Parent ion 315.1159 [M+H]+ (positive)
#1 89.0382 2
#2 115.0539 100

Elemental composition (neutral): C17H18N2O2S. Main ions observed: 115.0539 C9H7+. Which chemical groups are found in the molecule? secondary amine; sulfonamide; benzene ring; alkyne. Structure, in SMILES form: NS(=O)(=O)c1ccc(CCNCC#Cc2ccccc2)cc1. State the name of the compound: 4-{2-[(3-phenyl-2-propynyl)amino]ethyl}benzenesulfonamide. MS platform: Orbitrap ID-X. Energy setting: NCE 60%.
